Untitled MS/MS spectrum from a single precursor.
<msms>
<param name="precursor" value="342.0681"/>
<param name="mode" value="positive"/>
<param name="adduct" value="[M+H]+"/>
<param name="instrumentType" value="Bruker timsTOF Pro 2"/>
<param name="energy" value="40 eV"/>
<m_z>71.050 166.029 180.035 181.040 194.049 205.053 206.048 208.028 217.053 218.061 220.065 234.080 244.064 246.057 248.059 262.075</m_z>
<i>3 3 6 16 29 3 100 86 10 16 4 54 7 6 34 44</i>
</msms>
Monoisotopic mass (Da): 341.0601
What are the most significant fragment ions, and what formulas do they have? 262.075 C13H13ClN3O+, 248.059 C12H11ClN3O+, 244.064 C13H11ClN3+, 234.080 C12H13ClN3+, 208.028 C9H7ClN3O+, 206.048 C10H9ClN3+, 194.049 C9H9ClN3+
Fragment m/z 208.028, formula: C9H7ClN3O+
Q: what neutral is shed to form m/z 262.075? CH4O2S
From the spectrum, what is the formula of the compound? C14H16ClN3O3S
Present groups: amide, sulfone, benzene ring, imidazole, aryl chloride
In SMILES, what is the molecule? c1cc(Cl)c2nc(NC(=O)C3(S(C)(=O)=O)CCC3)n(C)c2c1
Title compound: N-(4-chloro-1-methyl-1H-1,3-benzodiazol-2-yl)-1-methanesulfonylcyclobutane-1-carboxamide
